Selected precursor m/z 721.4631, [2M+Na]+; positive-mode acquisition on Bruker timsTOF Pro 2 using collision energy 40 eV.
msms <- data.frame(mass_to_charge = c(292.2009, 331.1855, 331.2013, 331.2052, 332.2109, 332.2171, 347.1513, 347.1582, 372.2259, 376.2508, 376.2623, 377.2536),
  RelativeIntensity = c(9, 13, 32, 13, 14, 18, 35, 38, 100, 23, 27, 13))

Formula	C19H31N3O3
Precursor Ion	C38H62N6NaO6+
Fragments	372.2259 C19H31N3NaO3+; 331.2013 C19H27N2O3+; 292.2009 C16H26N3O2+
Groups	amide; pyrazole
Name	N-[1-methyl-3-(oxan-3-yl)-1H-pyrazol-5-yl]-2-[2-(propan-2-yl)oxan-4-yl]acetamide
Smiles	CC(C)C1CC(CC(=O)Nc2cc(C3CCCOC3)nn2C)CCO1
